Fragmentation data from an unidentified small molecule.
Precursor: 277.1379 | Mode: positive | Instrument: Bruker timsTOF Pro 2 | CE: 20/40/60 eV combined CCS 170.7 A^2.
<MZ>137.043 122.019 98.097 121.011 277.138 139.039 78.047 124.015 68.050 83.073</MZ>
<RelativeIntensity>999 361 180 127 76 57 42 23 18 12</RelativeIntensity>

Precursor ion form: [M+H-H2O]+
Formula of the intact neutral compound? C15H22N2O2S
In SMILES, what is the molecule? S(C)c1ccc(CNC(=O)N(C)CC(O)C2CC2)cc1
